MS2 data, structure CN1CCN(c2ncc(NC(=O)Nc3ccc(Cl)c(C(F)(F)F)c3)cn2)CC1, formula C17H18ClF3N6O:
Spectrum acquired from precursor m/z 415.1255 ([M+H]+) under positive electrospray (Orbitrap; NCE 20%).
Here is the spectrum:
dominant, > 30 %: m/z 358.0675 [C14H12ClF3N5O+],415.1252 [C17H19ClF3N6O+]
intermediate, 5–30 %: m/z 163.0614 [C7H7N4O+],220.1194 [C10H14N5O+]
